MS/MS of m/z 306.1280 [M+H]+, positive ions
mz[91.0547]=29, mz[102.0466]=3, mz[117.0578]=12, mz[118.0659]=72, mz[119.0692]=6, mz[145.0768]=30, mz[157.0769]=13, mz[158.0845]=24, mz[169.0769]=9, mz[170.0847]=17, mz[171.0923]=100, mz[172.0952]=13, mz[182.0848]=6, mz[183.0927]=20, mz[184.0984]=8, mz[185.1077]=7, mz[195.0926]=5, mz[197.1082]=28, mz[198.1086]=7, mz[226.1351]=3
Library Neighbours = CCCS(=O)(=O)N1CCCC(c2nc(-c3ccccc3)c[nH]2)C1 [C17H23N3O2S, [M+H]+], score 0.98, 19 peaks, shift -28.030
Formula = C15H19N3O2S
Smiles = CS(=O)(=O)N1CCCC(c2nc(-c3ccccc3)c[nH]2)C1
Instrument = Bruker timsTOF Pro 2
Collision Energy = 60 eV
Ccs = 169.8
